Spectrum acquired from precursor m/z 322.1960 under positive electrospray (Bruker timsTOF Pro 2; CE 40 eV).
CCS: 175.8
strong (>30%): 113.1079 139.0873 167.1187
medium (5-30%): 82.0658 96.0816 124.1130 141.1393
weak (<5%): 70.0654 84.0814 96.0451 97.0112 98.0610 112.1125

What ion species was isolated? [M+H]+. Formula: C17H27N3OS. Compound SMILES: CC(CNC(=O)N1CCC(N2CCCC2)C1)Cc1cccs1.
